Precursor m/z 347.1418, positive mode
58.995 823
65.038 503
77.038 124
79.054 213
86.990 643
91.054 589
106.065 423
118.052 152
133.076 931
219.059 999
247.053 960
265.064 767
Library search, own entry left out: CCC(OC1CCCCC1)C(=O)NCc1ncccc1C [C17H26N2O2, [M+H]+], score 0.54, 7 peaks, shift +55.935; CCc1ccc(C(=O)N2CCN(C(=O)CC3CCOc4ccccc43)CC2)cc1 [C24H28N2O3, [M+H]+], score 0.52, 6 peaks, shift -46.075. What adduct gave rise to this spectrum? [M+H]+. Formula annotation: C18H22N2O3S. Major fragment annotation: 265.064 C12H13N2O3S+; 247.053 C12H11N2O2S+; 219.059 C11H11N2OS+; 133.076 C8H9N2+; 58.995 C2H3S+. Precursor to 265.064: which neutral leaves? C6H10. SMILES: Cc1ccc(N=C2SC(CC(=O)O)C(=O)N2C2CCCCC2)cc1. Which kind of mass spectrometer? Orbitrap ID-X, MSn scans merged into one pseudo-MS2. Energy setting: merged NCE 20/30/40/60.
